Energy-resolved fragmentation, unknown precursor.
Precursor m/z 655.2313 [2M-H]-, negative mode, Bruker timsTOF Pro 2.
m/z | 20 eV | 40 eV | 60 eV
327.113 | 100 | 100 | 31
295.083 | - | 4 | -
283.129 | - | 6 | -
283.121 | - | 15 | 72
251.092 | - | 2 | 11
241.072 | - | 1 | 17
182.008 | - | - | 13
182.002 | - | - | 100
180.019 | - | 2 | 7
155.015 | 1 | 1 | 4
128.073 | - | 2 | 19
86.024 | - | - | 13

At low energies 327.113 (C15H20ClN2O4-) dominates the spectrum; 182.002 (C8H5ClNO2-) does so at high energies.
FRAGMENTS	327.113 C15H20ClN2O4-; 283.121 C14H20ClN2O2-; 182.002 C8H5ClNO2-; 128.073 C6H10NO2-; 86.024 C3H4NO2-
FORMULA	C15H21ClN2O4
SMILES	COc1cc(Cl)c(C)cc1NC(=O)CN(CC(=O)O)C(C)C
